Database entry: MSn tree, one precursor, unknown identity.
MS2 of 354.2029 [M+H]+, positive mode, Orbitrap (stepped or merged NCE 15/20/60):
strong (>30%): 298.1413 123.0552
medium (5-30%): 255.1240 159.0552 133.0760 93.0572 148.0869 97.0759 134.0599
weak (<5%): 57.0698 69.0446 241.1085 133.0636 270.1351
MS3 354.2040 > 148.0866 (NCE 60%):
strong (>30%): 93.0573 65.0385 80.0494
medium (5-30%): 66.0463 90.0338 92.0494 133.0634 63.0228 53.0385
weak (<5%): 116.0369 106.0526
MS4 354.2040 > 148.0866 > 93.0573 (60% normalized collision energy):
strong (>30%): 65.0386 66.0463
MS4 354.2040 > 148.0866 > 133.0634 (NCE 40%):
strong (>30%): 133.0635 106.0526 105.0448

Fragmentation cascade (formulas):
C18H24N7O+ -(C10H14N4O)-> C8H10N3+ -(C2H3N2)-> C6H7N+
C18H24N7O+ -(C10H14N4O)-> C8H10N3+ -(CH3)-> C7H7N3+
{"formula": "C18H23N7O", "smiles": "CCc1c(C(=O)Nc2cccc(-c3nnnn3C)c2)cnn1C(C)(C)C"}
